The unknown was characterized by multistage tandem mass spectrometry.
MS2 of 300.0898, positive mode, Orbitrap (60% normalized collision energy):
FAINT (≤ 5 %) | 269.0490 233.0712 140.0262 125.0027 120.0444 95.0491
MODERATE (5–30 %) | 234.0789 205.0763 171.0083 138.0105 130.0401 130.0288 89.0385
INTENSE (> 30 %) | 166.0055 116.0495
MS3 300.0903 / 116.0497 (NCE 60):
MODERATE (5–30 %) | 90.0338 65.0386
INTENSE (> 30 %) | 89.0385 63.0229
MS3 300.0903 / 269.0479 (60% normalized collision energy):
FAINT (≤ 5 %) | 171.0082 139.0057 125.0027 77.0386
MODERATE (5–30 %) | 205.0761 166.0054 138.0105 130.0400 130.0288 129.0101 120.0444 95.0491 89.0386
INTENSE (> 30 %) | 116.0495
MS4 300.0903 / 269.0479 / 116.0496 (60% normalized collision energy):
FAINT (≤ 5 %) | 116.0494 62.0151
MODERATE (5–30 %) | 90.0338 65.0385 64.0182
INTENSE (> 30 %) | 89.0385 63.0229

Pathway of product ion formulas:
C16H15ClN3O+, minus C8H9ClN2O gives C8H6N+
C16H15ClN3O+, minus CH5N gives C15H10ClN2O+, minus C7H4ClNO gives C8H6N+
Adduct: [M+H]+
Formula: C16H14ClN3O
Smiles: c1(Cl)ccc(NCc2ccc(C#N)cc2)c(C(=O)NC)c1
